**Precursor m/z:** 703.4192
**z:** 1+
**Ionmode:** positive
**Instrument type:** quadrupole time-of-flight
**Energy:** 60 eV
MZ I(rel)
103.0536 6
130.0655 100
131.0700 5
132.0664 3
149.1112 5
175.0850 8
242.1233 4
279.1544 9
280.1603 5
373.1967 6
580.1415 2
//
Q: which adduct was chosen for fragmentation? [2M+H]+. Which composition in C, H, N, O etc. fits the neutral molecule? C20H25N5O. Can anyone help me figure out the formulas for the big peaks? 175.0850 C10H11N2O+, 130.0655 C9H8N+. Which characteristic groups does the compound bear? lactam; secondary amine; benzene ring; indole; pyrazole. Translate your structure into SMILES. Cc1nn(C)c(C)c1C1C(NCc2cccc3[nH]ccc23)CC(=O)N1C. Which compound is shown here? (4R,5S)-4-{[(1H-indol-4-yl)methyl]amino}-1-methyl-5-(1,3,5-trimethyl-1H-pyrazol-4-yl)pyrrolidin-2-one.
